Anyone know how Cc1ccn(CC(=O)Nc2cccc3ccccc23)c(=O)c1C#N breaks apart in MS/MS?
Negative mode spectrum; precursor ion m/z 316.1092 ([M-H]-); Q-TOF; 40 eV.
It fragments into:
92.0500 4 C6H6N-
104.0504 5 C7H6N-
105.0463 3 C6H5N2-
132.0330 6 C7H4N2O-
133.0409 100 C7H5N2O-
142.0663 2 C10H8N-
147.0563 18 C8H7N2O-
